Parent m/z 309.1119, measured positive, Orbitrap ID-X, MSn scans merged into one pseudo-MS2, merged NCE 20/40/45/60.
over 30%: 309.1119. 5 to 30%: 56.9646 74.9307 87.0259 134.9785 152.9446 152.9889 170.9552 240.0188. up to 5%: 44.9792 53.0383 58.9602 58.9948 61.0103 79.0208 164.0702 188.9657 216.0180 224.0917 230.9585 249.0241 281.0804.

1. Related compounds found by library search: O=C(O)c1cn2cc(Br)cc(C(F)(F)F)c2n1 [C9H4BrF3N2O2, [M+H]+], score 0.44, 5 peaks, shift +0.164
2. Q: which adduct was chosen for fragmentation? [M+Na]+
3. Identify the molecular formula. C15H15FN4O
4. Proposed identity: N-[1-(3-fluoropyridin-2-yl)-1H-pyrazol-3-yl]spiro[2.3]hexane-1-carboxamide
5. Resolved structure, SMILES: O=C(Nc1ccn(-c2ncccc2F)n1)C1CC12CCC2
